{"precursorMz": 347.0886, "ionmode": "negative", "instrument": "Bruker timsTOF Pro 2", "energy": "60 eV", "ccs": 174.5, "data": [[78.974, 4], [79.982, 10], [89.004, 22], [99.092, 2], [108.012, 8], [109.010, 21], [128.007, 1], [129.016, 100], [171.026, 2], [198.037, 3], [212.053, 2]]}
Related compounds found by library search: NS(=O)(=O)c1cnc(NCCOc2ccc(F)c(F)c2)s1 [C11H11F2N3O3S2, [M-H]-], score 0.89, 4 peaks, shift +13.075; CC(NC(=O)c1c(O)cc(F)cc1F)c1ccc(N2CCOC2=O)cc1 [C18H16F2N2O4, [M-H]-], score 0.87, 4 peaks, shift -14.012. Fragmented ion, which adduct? [M-H]-. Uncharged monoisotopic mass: 348.0955. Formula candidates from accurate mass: C14H18F2N2O4S (+1.0 ppm), C15H21ClO7 (-4.9 ppm), C12H15F3N6OS (-6.1 ppm); 106 CHNOPSFCl formulas within 10 ppm. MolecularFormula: C14H18F2N2O4S. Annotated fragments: 129.016 C6H3F2O-; 109.010 C6H2FO-; 108.012 C2H6NO2S-; 89.004 C6HO-; 79.982 H2NO2S-; 78.974 HNO2S-. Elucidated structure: CCS(=O)(=O)N1CCN(C(=O)c2cc(F)cc(F)c2O)C(C)C1.
